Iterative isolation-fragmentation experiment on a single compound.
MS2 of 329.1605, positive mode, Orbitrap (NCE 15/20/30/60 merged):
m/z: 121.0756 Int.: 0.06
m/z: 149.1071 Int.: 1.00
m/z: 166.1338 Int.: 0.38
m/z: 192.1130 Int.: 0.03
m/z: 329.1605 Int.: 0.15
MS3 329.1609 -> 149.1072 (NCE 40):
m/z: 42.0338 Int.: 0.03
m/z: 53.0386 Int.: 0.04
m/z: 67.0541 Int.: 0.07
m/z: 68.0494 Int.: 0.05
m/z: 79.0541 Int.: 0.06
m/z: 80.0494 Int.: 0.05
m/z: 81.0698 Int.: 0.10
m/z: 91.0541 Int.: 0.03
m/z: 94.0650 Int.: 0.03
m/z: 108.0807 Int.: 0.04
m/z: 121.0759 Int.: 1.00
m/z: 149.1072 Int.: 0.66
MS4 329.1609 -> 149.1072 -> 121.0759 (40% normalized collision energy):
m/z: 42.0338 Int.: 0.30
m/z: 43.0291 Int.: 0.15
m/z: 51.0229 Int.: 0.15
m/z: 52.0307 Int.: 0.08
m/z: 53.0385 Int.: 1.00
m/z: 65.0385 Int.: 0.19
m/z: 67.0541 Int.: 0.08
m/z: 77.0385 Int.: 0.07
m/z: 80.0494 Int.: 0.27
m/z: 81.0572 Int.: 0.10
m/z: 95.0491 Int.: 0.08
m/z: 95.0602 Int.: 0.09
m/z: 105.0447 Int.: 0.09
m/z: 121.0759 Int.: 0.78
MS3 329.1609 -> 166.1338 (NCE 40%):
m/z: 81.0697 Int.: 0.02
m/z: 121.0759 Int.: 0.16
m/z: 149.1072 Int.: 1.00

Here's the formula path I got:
C17H21N4O3+ -(C8H8N2O3)-> C9H13N2+ -(C2H4)-> C7H9N2+
C17H21N4O3+ -(C8H5NO3)-> C9H16N3+
{"adduct": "[M+H]+", "formula": "C17H20N4O3", "smiles": "C1CCCc2c(CNC(=O)Nc3ccc4c(c3)OCO4)nn(C)c21"}
